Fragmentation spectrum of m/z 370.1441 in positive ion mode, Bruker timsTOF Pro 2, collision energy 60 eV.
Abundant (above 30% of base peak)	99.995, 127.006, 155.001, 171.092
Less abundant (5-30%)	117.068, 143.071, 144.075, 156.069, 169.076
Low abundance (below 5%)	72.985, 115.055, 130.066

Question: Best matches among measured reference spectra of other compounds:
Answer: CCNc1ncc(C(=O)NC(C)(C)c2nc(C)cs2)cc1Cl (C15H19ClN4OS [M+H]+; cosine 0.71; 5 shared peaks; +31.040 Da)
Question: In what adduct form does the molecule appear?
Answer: [M+H]+
Question: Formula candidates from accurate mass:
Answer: C15H28ClNO5S (-2.3 ppm), C19H20ClN5O (+3.2 ppm), C16H20FN3O6 (+8.7 ppm); 84 CHNOPSFCl formulas within 10 ppm
Question: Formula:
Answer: C19H20ClN5O
Question: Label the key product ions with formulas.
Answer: 171.092 C11H11N2+, 169.076 C11H9N2+, 156.069 C10H8N2+, 155.001 C6H4ClN2O+, 127.006 C5H4ClN2+
Question: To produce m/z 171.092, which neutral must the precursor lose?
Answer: C8H10ClN3O
Question: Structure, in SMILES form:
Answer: N(C)(C)C(=O)c1cnc(NC(C)c2cccc(-n3ccnc3)c2)c(Cl)c1
